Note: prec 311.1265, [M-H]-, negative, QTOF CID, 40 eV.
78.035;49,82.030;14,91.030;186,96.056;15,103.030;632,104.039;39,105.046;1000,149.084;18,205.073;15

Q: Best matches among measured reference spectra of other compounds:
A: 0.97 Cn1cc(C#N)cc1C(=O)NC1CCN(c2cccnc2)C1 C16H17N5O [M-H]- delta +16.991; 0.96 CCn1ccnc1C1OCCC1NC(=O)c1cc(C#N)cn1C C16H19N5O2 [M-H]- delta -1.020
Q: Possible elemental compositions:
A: C15H16N6O2 (+1.0 ppm), C19H20O4 (-7.6 ppm), C11H22ClFN4O3 (-8.6 ppm); 40 CHNOPSFCl formulas within 10 ppm
Q: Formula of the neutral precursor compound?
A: C15H16N6O2
Q: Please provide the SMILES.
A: O=C(NC1CCN(c2cnn(C)c2)C1=O)c1cc(C#N)cn1C
